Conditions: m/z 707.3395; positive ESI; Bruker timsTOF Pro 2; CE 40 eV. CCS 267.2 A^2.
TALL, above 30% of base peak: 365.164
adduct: [2M+Na]+
formula: C20H23FN2O2
rdbe: 10
